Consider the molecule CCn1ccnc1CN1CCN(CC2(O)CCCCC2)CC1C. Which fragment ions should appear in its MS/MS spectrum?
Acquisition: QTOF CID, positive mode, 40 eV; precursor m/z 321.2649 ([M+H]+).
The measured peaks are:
	109.0765;100
	225.1969;90
	111.0922;52
	112.0997;39
	210.1734;22
	138.1029;22
	207.1862;20
	81.0448;14
	168.1395;12
	83.0605;9
	155.1191;8
	84.0809;8
	113.1072;7
	150.1281;6
CCS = 175.7
